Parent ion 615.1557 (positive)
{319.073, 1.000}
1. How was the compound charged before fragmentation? [2M+Na]+
2. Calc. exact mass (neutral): 296.0831
3. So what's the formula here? C13H16N2O4S
4. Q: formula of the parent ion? C26H32N4NaO8S2+
5. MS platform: Bruker timsTOF Pro 2
6. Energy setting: 20/40/60 eV combined
7. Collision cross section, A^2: 230.2
